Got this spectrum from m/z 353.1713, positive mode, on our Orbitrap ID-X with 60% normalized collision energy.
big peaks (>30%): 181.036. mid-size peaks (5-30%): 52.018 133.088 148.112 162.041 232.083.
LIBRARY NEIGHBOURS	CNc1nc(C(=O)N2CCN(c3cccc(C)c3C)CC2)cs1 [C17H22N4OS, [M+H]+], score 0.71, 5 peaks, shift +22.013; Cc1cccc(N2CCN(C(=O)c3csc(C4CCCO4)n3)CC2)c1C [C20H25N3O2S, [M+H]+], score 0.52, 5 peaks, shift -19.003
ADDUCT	[M+H]+
FORMULA	C18H20N6O2
FRAGMENTS	162.041 C6H4N5O+; 148.112 C10H14N+; 133.088 C9H11N+
SMILES	O=C(c1[nH]nc2c(=O)[nH]cnc12)N1CCN(c2cccc(C)c2C)CC1
